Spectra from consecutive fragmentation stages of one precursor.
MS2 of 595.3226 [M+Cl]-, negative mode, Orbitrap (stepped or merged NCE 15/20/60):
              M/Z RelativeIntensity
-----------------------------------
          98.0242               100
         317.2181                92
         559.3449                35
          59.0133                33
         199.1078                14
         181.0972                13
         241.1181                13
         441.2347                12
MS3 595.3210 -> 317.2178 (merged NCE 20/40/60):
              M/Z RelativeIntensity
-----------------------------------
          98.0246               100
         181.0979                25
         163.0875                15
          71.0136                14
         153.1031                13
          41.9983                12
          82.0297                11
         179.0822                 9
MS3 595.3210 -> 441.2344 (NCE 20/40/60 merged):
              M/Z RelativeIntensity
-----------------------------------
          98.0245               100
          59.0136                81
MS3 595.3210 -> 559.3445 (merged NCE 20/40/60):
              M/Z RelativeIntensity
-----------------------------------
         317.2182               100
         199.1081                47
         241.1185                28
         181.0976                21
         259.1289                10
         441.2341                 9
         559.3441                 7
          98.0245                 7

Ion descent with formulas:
C25H48ClN6O8- -(C11H19ClN2O4)-> C14H29N4O4-
C25H48ClN6O8- -(C5H15ClN2O)-> C20H33N4O7-
C25H48ClN6O8- -(ClH)-> C25H47N6O8-
Which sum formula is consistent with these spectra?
C25H48N6O8
What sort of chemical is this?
Carboxylic acids and derivatives / Carboxylic acid derivatives
Biosynthesis-based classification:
Fatty acids > Fatty amides > N-acyl amines
Deduced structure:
CC(=O)N(O)CCCCCNC(=O)CCC(=O)N(O)CCCCCNC(=O)CCC(=O)N(O)CCCCCN
Structure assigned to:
deferoxamine
Taxonomic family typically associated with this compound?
Streptomycetaceae
